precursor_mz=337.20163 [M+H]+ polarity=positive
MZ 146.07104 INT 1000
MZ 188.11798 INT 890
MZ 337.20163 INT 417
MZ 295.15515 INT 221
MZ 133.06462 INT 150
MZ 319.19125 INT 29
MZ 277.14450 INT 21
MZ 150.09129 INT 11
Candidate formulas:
C20H32S2 (-0.6 ppm), C16H29FO6 (-1.4 ppm), C20H24N4O (-2.0 ppm), C13H21FN10 (+2.6 ppm); 13 CHNOPSFCl formulas within 5 ppm
Suggest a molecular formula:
C20H24N4O
What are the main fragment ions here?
295.15515 C17H19N4O+; 188.11798 C11H14N3+; 146.07104 C8H8N3+; 133.06462 C9H9O+
What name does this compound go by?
3,5-DIMETHYL-N-{2-[3-(PROPAN-2-YL)-3H-IMIDAZO[4,5-B]PYRIDIN-2-YL]ETHYL}BENZAMIDE
Putative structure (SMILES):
Cc1cc(C)cc(C(=O)NCCc2nc3cccnc3n2C(C)C)c1
Instrument:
Orbitrap ID-X
CE:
30% (normalized)
